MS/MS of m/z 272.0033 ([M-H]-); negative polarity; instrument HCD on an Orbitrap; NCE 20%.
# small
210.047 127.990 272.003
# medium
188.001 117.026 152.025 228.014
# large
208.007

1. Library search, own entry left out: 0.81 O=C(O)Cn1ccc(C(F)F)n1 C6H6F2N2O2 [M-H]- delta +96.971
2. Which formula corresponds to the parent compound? C10H6ClF2N3O2
3. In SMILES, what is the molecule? C(=O)(O)c1cnn(-c2ncccc2Cl)c1C(F)F
